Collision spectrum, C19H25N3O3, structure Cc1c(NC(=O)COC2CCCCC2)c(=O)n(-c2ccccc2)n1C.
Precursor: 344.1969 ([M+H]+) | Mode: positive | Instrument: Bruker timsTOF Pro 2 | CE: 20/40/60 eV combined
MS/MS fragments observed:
- intense (> 30 %): 344.1979 [C19H26N3O3+] 262.1195 [C13H16N3O3+] 214.0986 [C12H12N3O+]
- moderate (5–30 %): 326.1872 [C19H24N3O2+] 244.1087 [C13H14N3O2+] 216.1135 [C12H14N3O+] 204.1139 [C11H14N3O+] 159.0925 [C10H11N2+] 123.0559 104.0500 [C7H6N+] 83.0857 [C6H11+] 83.0607 [C4H7N2+] 77.0389 [C6H5+]
- faint (≤ 5 %): 228.1139 [C13H14N3O+] 199.0739 187.0874 [C11H11N2O+] 186.1038 [C11H12N3+] 147.0923 [C9H11N2+] 139.0507 [C6H7N2O2+] 94.0656 [C6H8N+]
CCS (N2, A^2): 188.8
